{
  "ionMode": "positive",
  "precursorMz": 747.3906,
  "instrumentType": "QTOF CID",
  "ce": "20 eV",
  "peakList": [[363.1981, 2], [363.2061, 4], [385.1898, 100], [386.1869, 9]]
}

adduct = [2M+Na]+
formula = C23H26N2O2
fragments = 385.1898 C23H26N2NaO2+
